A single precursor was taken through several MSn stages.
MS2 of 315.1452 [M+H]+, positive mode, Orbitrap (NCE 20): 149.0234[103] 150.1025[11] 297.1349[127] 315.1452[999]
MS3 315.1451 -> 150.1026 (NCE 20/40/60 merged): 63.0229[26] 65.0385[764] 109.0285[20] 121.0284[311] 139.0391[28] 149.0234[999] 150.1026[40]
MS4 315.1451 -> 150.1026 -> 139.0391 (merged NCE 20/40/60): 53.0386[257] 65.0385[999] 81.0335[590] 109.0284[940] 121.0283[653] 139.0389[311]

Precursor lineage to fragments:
C16H19N4O3+ -(C8H7NO3)-> C8H12N3+
Molecular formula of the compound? C16H18N4O3. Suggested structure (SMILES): Cc1cc(N(C)C)nc(CNC(=O)c2ccc3c(c2)OCO3)n1.
